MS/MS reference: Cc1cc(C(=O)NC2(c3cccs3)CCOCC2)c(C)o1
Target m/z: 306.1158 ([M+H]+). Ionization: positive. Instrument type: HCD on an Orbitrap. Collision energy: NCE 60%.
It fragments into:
43.018 8 C2H3O+
44.013 4 CH2NO+
55.054 3 C4H7+
58.995 5
79.054 4 C6H7+
83.049 9 C5H7O+
97.010 34 C5H5S+
97.064 34 C6H9O+
103.054 6
109.010 100 C6H5S+
111.026 16 C6H7S+
123.026 25 C7H7S+
123.044 24 C7H7O2+
135.026 3 C8H7S+
137.042 57 C8H9S+
139.021 5 C7H7OS+
139.057 3 C8H11S+
140.070 7 C7H10NO2+
149.042 6 C9H9S+
167.052 8 C9H11OS+
